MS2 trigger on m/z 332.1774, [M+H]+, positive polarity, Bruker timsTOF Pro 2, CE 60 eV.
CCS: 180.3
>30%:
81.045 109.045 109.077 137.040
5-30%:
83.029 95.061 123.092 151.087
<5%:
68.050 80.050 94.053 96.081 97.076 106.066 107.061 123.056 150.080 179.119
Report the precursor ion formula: C18H23FN3O2+. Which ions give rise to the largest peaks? 137.040 C8H6FO+, 109.045 C7H6F+, 81.045 C4H5N2+. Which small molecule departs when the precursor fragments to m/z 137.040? C10H17N3O. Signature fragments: 109.045 = fluorobenzyl. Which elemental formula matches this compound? C18H22FN3O2. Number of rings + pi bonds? 9. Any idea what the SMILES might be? CCn1cc(C2OCCCC2NC(=O)c2cc(C)ccc2F)cn1.
